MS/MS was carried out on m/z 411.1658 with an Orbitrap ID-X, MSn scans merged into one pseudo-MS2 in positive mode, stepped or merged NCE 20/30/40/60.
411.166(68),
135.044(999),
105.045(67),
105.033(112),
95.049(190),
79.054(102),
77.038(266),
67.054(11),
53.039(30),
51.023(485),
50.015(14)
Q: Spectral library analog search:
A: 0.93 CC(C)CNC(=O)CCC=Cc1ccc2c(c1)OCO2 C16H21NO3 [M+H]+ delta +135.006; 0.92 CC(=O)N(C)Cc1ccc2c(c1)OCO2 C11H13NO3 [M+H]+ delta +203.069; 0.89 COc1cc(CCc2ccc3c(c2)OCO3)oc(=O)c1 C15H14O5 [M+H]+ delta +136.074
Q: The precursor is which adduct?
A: [M+H]+
Q: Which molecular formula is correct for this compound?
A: C21H22N4O5
Q: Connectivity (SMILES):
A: CC(C)(C)NC(=O)Cn1c(=O)n(Cc2ccc3c(c2)OCO3)c(=O)c2ncccc21
